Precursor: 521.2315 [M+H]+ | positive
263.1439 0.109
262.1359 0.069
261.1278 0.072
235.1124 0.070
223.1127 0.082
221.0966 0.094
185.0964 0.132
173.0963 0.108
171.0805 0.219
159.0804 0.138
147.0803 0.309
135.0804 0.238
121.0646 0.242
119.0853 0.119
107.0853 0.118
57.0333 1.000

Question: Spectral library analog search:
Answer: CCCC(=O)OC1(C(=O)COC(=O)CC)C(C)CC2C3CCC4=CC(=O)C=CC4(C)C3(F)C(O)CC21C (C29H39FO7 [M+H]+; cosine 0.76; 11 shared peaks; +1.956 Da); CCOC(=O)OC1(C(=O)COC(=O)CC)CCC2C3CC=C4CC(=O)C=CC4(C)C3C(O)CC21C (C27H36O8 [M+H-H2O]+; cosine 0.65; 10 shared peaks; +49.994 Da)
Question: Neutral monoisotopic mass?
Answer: 520.2228
Question: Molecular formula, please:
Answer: C28H37ClO7
Question: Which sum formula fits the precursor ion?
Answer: C28H38ClO7+
Question: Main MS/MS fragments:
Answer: 147.0803 C10H11O+; 121.0646 C8H9O+; 57.0333 C3H5O+
Question: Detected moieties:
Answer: ester; ketone; alcohol; steroid-type tetracycle
Question: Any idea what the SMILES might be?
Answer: CCC(=O)OCC(=O)C1(OC(=O)CC)C(C)CC2C3CCC4=CC(=O)C=CC4(C)C3(Cl)C(O)CC21C
Question: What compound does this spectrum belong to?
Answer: Beclomethasone dipropionate
Question: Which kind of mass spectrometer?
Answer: Orbitrap ID-X
Question: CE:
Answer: NCE 60
